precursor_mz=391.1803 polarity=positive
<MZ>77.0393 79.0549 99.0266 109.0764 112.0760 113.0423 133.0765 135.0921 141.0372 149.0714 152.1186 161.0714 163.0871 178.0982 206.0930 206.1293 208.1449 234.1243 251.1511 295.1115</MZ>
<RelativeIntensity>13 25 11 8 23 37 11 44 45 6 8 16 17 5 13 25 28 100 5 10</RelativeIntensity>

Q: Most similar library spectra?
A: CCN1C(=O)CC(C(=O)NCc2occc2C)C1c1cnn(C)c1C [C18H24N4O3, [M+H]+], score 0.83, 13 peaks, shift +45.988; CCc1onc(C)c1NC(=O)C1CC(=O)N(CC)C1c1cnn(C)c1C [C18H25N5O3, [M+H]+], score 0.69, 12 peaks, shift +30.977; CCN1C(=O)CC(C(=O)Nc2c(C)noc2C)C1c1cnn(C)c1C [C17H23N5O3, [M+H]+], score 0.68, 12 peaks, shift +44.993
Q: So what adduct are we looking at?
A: [M+H]+
Q: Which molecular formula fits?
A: C19H26N4O3S
Q: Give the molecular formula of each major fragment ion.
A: 234.1243 C12H16N3O2+, 208.1449 C11H18N3O+, 141.0372 C7H9OS+, 135.0921 C8H11N2+, 113.0423 C6H9S+
Q: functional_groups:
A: amide, lactam, alcohol, thiophene, pyrazole
Q: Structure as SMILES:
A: CCN1C(=O)CC(C(=O)NC(CO)c2sccc2C)C1c1cnn(C)c1C
Q: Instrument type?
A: Bruker timsTOF Pro 2
Q: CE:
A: stepped 20/40/60 eV
Q: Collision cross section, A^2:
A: 193.1
